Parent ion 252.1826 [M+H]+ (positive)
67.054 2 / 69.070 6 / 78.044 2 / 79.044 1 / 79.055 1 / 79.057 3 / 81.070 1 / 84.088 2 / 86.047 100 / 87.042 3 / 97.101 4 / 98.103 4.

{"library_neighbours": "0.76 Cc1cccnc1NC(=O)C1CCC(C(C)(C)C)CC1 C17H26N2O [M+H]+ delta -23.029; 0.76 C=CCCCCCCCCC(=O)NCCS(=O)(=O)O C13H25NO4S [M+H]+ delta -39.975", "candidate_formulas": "C9H22FN5O2 (-1.7 ppm), C12H21N5O (+2.8 ppm), C10H26N3O2P (-3.7 ppm), C11H26ClN3O (-4.4 ppm), C11H25NO5 (+8.2 ppm)", "formula": "C12H21N5O", "smiles": "CCC(CC1CCCCC1)C(=O)Nc1nnn[nH]1", "instrument": "Bruker timsTOF Pro 2", "collision_energy": "60 eV", "ccs": "165.9"}
